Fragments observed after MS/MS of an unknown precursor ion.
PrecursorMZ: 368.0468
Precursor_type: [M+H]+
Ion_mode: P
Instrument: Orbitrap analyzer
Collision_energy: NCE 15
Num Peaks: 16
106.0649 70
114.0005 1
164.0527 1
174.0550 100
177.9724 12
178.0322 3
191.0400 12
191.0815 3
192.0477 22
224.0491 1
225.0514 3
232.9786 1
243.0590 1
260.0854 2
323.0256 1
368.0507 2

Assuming [M+H]+, subtracting the adduct gives 368.0468 - 1.0073 = 367.0395 Da for the neutral.
formula_candidates=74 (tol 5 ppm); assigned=C15H14ClN3O4S; error=+0.5 ppm; rdbe=10
Reading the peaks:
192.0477 C10H10NOS+, loss of C5H5ClN2O3
191.0815 C10H11N2O2+, loss of C5H4ClNO2S
177.9724 C5H5ClNO2S+, loss of C10H10N2O2
174.0550 C10H8NO2+, loss of C5H7ClN2O2S
106.0649 C7H8N+, loss of C8H7ClN2O4S
Product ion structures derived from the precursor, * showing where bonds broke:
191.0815 *C(=O)C(*)NC(=O)C(N)c1ccccc1
177.9724 *C1SCC(Cl)=C(C(=O)O)N1*
106.0649 *C(N)c1ccccc1
Taken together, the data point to cefaclor (C15H14ClN3O4S; NC(C(=O)NC1C(=O)N2C(C(=O)O)=C(Cl)CSC12)c1ccccc1).
Superclass/class: Amino acids, peptides, and analogues
